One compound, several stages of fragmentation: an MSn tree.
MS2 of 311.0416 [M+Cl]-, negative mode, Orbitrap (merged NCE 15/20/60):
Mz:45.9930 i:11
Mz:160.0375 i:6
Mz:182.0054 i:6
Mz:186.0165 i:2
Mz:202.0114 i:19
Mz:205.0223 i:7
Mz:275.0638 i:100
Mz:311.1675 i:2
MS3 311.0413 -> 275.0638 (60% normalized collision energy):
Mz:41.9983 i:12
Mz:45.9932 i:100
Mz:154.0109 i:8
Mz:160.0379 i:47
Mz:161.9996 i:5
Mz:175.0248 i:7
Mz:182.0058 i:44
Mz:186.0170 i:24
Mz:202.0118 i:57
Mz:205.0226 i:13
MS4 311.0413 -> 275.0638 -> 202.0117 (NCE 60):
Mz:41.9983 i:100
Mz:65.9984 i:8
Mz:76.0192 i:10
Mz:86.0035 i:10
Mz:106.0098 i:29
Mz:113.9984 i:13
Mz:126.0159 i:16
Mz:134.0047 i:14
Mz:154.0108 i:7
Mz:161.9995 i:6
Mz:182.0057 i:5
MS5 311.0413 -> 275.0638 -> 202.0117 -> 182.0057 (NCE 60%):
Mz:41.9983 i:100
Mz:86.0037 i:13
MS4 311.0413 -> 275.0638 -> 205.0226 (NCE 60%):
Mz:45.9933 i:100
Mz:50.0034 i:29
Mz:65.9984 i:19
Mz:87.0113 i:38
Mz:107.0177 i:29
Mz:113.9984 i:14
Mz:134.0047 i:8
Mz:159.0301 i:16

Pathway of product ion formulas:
C11H11ClF3N2O3- -(ClH)-> C11H10F3N2O3- -(C3H7NO)-> C8H3F3NO2- -(FH)-> C8H2F2NO2-
C11H11ClF3N2O3- -(ClH)-> C11H10F3N2O3- -(C4H6O)-> C7H4F3N2O2-
1. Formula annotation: C11H11F3N2O3
2. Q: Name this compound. flutamide
3. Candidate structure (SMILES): FC(F)(F)c1cc(NC(=O)C(C)C)ccc1[N+](=O)[O-]
